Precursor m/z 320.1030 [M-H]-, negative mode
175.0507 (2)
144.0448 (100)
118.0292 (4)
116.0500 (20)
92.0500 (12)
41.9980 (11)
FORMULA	C18H15N3O3
FRAGMENTS	144.0448 C9H6NO-; 118.0292 C7H4NO-; 116.0500 C8H6N-; 92.0500 C6H6N-; 41.9980 CNO-
SMILES	CNC(=O)c1cccc(NC(=O)c2cc3ccccc3[nH]c2=O)c1
INSTRUMENT	Orbitrap ID-X
COLLISION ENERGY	NCE 60%
